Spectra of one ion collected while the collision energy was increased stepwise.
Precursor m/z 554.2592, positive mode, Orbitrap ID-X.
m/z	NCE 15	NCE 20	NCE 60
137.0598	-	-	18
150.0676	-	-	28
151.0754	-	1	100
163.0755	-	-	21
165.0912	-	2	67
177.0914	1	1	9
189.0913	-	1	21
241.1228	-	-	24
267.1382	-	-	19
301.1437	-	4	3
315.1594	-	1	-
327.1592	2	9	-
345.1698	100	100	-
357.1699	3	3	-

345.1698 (C20H25O5+) dominates at low energy and 151.0754 (C9H11O2+) at high energy.
ADDUCT	[M+NH4]+
FORMULA	C27H36O11
SMILES	COc1ccc(C2Oc3c(OC)cc(CCCO)cc3C2COC2OC(CO)C(O)C(O)C2O)cc1OC
